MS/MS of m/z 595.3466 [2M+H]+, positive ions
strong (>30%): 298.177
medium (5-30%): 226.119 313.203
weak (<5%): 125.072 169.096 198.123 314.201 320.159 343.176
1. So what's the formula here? C14H23N3O4
2. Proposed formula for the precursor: C28H47N6O8+
3. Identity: (2R)-2-hydroxy-3-methyl-1-(3-{[5-(propan-2-yl)-1,3,4-oxadiazol-2-yl]methoxy}azetidin-1-yl)butan-1-one
4. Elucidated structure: CC(C)c1nnc(COC2CN(C(=O)C(O)C(C)C)C2)o1
5. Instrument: Bruker timsTOF Pro 2
6. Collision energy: stepped 20/40/60 eV
7. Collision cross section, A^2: 240.2
